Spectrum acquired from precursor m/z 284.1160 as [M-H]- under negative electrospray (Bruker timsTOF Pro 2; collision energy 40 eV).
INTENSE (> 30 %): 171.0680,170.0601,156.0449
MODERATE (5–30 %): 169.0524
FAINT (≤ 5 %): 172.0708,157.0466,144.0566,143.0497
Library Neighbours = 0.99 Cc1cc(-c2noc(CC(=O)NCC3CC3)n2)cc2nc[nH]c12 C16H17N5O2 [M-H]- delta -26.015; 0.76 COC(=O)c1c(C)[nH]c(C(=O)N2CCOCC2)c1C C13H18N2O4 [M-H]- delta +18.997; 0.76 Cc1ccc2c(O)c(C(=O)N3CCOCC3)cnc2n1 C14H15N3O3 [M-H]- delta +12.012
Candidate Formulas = C14H15N5O2 (+2.5 ppm), C10H23NO6S (-4.7 ppm), C11H21F2NO3S (+7.9 ppm); 21 CHNOPSFCl formulas within 10 ppm
Formula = C14H15N5O2
Smiles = Cc1cc(-c2noc(C(C)(C)C(N)=O)n2)cc2nc[nH]c12
